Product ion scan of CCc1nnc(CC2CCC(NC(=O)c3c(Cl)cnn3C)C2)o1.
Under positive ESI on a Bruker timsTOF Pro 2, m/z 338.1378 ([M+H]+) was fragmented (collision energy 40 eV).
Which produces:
MAJOR (> 30 %): [113.0714 [C5H9N2O+], 143.0013 [C5H4ClN2O+], 179.1186 [C10H15N2O+]]
MODERATE (5–30 %): [160.0279 [C5H7ClN3O+]]
MINOR (≤ 5 %): [117.0216 [C4H6ClN2+]]
CCS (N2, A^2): 179.2
